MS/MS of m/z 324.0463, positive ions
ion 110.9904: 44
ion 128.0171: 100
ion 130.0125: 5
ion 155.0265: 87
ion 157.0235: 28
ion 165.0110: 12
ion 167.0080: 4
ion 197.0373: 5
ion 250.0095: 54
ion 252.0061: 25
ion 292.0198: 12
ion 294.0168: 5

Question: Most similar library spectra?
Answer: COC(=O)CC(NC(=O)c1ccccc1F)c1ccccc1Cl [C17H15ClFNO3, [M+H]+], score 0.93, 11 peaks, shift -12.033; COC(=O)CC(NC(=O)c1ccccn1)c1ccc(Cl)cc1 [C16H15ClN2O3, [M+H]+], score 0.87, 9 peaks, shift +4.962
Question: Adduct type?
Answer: [M+H]+
Question: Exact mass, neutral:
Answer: 323.0383
Question: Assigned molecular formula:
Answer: C15H14ClNO3S
Question: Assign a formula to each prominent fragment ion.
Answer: 292.0198 C14H11ClNO2S+, 250.0095 C12H9ClNOS+, 197.0373 C10H10ClO2+, 165.0110 C9H6ClO+, 155.0265 C8H8ClO+, 128.0171 C5H6NOS+, 110.9904 C5H3OS+
Question: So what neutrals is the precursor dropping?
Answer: CH4O (methanol) to 292.0198
Question: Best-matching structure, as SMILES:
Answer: COC(=O)CC(NC(=O)c1cccs1)c1ccccc1Cl
Question: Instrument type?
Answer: Bruker timsTOF Pro 2
Question: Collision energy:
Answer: 20 eV
Question: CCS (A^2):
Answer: 168.3
